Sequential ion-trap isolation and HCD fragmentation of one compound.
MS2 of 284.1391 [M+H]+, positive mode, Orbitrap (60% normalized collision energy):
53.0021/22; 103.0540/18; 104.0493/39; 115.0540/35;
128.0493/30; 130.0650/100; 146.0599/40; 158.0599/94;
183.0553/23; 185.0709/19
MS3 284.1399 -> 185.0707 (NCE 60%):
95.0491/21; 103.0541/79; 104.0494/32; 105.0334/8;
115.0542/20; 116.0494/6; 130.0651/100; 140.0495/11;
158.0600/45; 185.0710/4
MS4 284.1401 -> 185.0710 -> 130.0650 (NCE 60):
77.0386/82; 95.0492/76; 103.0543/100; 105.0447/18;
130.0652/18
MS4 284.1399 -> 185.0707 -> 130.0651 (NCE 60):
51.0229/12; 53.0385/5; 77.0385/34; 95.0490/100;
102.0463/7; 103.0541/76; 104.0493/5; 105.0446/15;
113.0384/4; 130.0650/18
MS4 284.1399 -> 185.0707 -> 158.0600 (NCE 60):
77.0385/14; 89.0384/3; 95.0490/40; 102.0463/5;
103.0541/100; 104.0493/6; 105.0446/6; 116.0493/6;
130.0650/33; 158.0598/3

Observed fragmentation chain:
C16H18N3O2+ -(C5H9NO)-> C11H9N2O+ -(C2HNO)-> C9H8N+
C16H18N3O2+ -(C5H9NO)-> C11H9N2O+ -(C2HNO)-> C9H8N+
C16H18N3O2+ -(C5H9NO)-> C11H9N2O+ -(CHN)-> C10H8NO+
Q: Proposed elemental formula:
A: C16H17N3O2
Q: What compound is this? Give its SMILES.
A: CC1CN(C(=O)c2cncnc2-c2ccccc2)CCO1
Q: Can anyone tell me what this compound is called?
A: 2-methyl-4-(4-phenylpyrimidine-5-carbonyl)morpholine
